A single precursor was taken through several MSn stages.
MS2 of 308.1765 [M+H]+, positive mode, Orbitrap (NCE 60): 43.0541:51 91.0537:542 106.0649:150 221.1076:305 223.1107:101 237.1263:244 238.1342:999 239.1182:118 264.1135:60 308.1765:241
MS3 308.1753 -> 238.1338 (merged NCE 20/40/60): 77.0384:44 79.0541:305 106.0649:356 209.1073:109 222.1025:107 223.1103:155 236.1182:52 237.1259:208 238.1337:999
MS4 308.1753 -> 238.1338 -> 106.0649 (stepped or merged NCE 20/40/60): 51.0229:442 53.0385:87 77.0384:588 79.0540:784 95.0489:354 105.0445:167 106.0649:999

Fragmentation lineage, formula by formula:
C19H22N3O+ -(C4H6O)-> C15H16N3+ -(C8H8N2)-> C7H8N+
Assigned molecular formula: C19H21N3O
Tentative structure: CCCC(=O)Nc1cc(-c2nc3ccc(C)cc3[nH]2)ccc1C
Exam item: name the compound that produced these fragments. N-[2-METHYL-5-(6-METHYL-1H-1,3-BENZODIAZOL-2-YL)PHENYL]BUTANAMIDE
